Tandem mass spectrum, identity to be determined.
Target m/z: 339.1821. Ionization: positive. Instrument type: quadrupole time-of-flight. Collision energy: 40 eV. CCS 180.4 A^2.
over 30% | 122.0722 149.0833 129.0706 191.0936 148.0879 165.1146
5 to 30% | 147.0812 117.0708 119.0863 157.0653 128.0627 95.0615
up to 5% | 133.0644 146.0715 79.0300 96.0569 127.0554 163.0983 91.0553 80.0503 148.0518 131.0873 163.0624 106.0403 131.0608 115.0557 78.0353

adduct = [M+H]+
neutral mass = 338.1743
precursor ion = C19H23N4O2+
formula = C19H22N4O2
smiles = O=C(N1CCN(c2ncccn2)CC1)C1(O)CCc2ccccc2C1
